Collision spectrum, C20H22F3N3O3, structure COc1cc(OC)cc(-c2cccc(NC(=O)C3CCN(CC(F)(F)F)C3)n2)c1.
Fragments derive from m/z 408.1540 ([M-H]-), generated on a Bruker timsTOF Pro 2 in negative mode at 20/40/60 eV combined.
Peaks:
184.0639:2 198.0427:9 213.0672:5 214.0749:20 215.0826:7 226.0389:9 229.0979:34 241.0623:21 283.1077:3 388.1480:20 408.1544:100
